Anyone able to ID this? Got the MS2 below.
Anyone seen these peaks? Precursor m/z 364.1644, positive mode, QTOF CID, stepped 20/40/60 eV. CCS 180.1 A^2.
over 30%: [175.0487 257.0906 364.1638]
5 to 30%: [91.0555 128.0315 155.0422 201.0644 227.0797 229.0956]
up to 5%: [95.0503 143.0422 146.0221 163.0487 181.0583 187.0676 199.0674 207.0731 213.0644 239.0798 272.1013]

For [M+H]+ the neutral molecule weighs 364.1644 - 1.0073 = 363.1571.
67 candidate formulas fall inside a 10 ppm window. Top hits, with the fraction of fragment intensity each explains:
C14H18FN9O2 +1.0 ppm, 98%
C14H26FN5OS2 +2.3 ppm, 97%
C19H20F3N3O +3.5 ppm, 100%
C10H26FN5O6S -4.6 ppm, 98%
C13H22FN5O6 +4.7 ppm, 97%
best_formula=C19H20F3N3O ppm_error=+3.5 rdbe=10
Subformula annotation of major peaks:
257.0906 C12H12F3N2O+, loss of C7H9N
239.0798 C12H10F3N2+, loss of C7H11NO
229.0956 C11H12F3N2+, loss of C8H9NO
227.0797 C11H10F3N2+, loss of C8H11NO
201.0644 C9H8F3N2+, loss of C10H13NO
175.0487 C7H6F3N2+, loss of C12H15NO
163.0487 C6H6F3N2+, loss of C13H15NO
Bond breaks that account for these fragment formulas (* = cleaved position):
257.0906 *C(=O)C1CCN(c2ncccc2C(F)(F)F)CC1
229.0956 *C1CCN(c2ncccc2C(F)(F)F)CC1
227.0797 *C1CCN(c2ncccc2C(F)(F)F)CC1
163.0487 *N(*)c1ncccc1C(F)(F)F
The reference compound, O=C(NCc1ccccc1)C1CCN(c2ncccc2C(F)(F)F)CC1, has the formula C19H20F3N3O.
